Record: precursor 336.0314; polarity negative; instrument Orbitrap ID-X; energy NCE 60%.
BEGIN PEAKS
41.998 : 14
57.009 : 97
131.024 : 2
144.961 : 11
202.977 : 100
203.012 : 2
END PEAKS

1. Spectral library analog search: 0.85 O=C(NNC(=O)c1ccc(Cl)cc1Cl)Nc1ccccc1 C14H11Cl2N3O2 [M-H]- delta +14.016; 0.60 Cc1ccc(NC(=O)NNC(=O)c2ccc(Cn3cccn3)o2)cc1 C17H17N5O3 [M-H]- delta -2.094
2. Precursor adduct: [M-H]-
3. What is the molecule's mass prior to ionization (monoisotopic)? 337.0385
4. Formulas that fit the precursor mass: C15H13Cl2N3O2 (+0.6 ppm), C14H13ClN3O3P (+1.1 ppm), C21H7NO4 (+3.5 ppm), C10H15N3O6S2 (-4.6 ppm), C9H13ClF4N3O2P (+5.0 ppm); 50 CHNOPSFCl formulas within 5 ppm
5. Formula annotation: C15H13Cl2N3O2
6. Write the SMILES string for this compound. Cc1cccc(NC(=O)NNC(=O)c2ccc(Cl)c(Cl)c2)c1
